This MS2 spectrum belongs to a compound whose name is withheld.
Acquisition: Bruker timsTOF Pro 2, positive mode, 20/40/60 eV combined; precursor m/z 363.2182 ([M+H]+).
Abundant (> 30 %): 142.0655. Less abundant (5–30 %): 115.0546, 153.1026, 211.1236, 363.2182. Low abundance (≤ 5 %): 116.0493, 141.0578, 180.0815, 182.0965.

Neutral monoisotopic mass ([M+H]+): 363.2182 - 1.0073 = 362.2109 Da
Of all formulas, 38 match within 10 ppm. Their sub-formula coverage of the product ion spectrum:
C22H26N4O +0.7 ppm, 99%
C19H27FN4O2 -2.4 ppm, 99%
C20H31N2O2P -3.8 ppm, 98%
C15H23FN10 +5.0 ppm, 95%
C19H30N4OS -8.6 ppm, 98%
Candidate C22H26N4O preferred (+0.7 ppm, RDBE 12); candidates such as C19H27FN4O2 achieve the same coverage only with more heteroatom kinds.
Identify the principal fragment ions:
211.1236 C14H15N2+, loss of C8H12N2O
153.1026 C8H13N2O+, loss of C14H14N2
142.0655 C10H8N+, loss of C12H19N3O
141.0578 C10H7N+, loss of C12H20N3O
Solution: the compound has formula C22H26N4O and SMILES c1(OC2CCN(Cc3cccc4cnccc34)C2)ccnc(CN(C)C)c1.
